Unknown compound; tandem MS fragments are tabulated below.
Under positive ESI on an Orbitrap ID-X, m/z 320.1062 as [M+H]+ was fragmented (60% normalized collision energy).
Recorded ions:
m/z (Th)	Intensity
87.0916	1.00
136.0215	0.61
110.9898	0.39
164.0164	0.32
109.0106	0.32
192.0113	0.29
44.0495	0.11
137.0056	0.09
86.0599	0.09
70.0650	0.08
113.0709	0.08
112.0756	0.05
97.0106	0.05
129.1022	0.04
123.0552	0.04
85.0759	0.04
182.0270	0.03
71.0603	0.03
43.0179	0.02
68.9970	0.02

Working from [M+H]+: M = 320.1062 - 1.0073 = 319.0989 Da.
Formula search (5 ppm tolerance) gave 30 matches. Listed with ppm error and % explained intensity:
C15H17N3O3S -0.4 ppm, 100%
C10H18ClN7OS +2.2 ppm, 91%
C9H18N7O2PS +2.8 ppm, 100%
C12H18FN3O4S -4.0 ppm, 92%
Fragment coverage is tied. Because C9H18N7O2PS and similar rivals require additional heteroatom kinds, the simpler C15H17N3O3S is chosen (-0.4 ppm; RDBE 9).
Peak-by-peak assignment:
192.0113 C9H6NO2S+, loss of C6H12N2O
164.0164 C8H6NOS+, loss of C7H12N2O2
136.0215 C7H6NS+, loss of C8H12N2O3
113.0709 C5H9N2O+, loss of C10H9NO2S
112.0756 C6H10NO+, loss of C9H8N2O2S
87.0916 C4H11N2+, loss of C11H7NO3S
86.0599 C4H8NO+, loss of C11H10N2O2S
70.0650 C4H8N+, loss of C11H10N2O3S
44.0495 C2H6N+, loss of C13H12N2O3S
These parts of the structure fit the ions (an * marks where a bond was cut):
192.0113 *C(=O)Cc1cc(-c2cccs2)on1
164.0164 *Cc1cc(-c2cccs2)on1
112.0756 *CCN(CC*)C(C)=O
87.0916 *N1CCN(*)CC1
In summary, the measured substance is C(C)(=O)N1CCN(C(=O)Cc2cc(-c3cccs3)on2)CC1, of composition C15H17N3O3S.
